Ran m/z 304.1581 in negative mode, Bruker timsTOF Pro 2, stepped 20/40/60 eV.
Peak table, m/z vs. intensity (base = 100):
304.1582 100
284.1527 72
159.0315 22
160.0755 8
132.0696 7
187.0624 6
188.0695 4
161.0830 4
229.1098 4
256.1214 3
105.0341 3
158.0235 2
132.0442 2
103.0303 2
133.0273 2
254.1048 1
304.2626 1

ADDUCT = [M-H]-
FORMULA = C15H20FN5O
FRAGMENTS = 284.1527 C15H18N5O-; 256.1214 C13H14N5O-; 229.1098 C12H13N4O-; 188.0695 C9H8N4O-; 187.0624 C9H7N4O-; 161.0830 C8H9N4-; 159.0315 C7H3N4O-; 105.0341 C7H5O-
NEUTRAL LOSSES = FH (hydrogen fluoride) to 284.1527
RDBE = 8
SMILES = CCn1cc(-c2n[nH]cc2C(=O)N2CCCCC(F)C2)cn1
